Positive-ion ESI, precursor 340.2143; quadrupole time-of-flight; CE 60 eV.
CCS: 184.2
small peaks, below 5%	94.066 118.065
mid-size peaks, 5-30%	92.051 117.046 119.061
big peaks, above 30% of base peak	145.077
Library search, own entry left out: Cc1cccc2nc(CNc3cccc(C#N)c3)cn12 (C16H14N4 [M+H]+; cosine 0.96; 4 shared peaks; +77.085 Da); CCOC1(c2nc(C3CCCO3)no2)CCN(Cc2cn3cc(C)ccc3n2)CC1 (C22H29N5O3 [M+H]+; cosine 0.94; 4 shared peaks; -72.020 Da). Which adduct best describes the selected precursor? [M+H]+. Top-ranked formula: C19H25N5O. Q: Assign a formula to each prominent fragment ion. 145.077 C9H9N2+; 119.061 C7H7N2+; 117.046 C7H5N2+; 94.066 C6H8N+; 92.051 C6H6N+. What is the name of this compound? 3-[4-(1-methyl-1H-pyrrol-2-yl)butan-2-yl]-1-({5-methylimidazo[1,2-a]pyridin-2-yl}methyl)urea. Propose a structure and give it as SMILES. Cc1cccc2nc(CNC(=O)NC(C)CCc3cccn3C)cn12.
